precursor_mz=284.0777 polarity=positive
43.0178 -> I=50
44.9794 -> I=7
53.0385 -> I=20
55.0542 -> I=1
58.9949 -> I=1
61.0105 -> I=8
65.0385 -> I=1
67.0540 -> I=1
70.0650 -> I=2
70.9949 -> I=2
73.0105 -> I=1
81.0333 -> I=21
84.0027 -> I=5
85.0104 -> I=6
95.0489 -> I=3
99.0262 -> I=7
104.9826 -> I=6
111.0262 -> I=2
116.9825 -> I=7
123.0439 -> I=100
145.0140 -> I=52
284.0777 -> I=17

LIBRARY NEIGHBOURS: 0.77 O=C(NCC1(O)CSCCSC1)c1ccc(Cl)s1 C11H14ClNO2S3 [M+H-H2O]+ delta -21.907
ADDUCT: [M+H-H2O]+
CANDIDATE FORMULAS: C13H19NO3S2 (+1.2 ppm), C8H20ClN5OS2 (+4.0 ppm), C12H15NO8 (+4.1 ppm); 22 CHNOPSFCl formulas within 5 ppm
FORMULA: C13H19NO3S2
PRECURSOR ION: C13H18NO2S2+
FRAGMENTS: 145.0140 C6H9S2+, 123.0439 C7H7O2+, 116.9825 C4H5S2+, 81.0333 C5H5O+, 61.0105 C2H5S+, 53.0385 C4H5+, 44.9794 CHS+, 43.0178 C2H3O+
NAME: N-[(6-Hydroxy-1,4-dithiepan-6-yl)methyl]-2,5-dimethylfuran-3-carboxamide
SMILES: Cc1cc(C(=O)NCC2(O)CSCCSC2)c(C)o1
INSTRUMENT: Orbitrap ID-X, MSn scans merged into one pseudo-MS2
COLLISION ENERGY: NCE 20/30/40/60 merged
